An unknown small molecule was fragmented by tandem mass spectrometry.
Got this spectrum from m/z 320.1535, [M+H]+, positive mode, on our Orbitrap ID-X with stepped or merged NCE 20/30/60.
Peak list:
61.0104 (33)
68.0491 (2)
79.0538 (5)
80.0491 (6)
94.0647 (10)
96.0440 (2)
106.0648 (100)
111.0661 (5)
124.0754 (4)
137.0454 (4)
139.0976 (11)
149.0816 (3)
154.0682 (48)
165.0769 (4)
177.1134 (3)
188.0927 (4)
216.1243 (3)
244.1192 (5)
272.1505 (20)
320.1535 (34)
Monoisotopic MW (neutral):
319.1467
Precursor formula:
C15H22N5OS+
From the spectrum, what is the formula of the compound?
C15H21N5OS
What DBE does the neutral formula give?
8
Q: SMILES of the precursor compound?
C1CC(c2nc(NC(=O)C(CCSC)n3cccc3)n[nH]2)C1
